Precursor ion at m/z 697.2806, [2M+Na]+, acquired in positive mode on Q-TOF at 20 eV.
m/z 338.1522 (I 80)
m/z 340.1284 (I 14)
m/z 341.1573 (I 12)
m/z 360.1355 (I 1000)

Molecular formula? C16H23N3O3S. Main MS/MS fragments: 360.1355 C16H23N3NaO3S+.
